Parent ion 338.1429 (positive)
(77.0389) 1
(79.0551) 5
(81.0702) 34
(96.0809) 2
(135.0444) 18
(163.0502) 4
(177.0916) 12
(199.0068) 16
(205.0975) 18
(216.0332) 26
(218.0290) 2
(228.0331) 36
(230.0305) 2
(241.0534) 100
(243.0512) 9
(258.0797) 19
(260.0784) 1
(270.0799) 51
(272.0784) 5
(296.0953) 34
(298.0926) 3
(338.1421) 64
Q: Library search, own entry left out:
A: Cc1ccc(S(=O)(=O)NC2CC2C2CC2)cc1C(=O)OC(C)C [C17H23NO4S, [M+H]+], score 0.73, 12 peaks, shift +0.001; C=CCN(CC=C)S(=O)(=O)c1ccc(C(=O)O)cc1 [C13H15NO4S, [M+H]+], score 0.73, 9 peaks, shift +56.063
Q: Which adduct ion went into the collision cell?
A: [M+H]+
Q: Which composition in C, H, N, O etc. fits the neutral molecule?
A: C17H23NO4S
Q: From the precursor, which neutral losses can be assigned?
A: C3H6 (propene) to 296.0953
Q: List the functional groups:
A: ester, sulfonamide, benzene ring
Q: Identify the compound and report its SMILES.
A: Cc1ccc(S(=O)(=O)NCC2CC=CC2)cc1C(=O)OC(C)C
Q: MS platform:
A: Bruker timsTOF Pro 2
Q: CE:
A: 20 eV
Q: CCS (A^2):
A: 180.8
